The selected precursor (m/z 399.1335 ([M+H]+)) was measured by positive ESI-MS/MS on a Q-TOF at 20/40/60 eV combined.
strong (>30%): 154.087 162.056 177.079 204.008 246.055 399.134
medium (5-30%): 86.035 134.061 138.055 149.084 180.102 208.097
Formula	C16H22N4O6S
Smiles	CCCn1c(O)nnc1S(=O)(=O)C(C)C(=O)Nc1ccc(OC)c(OC)c1
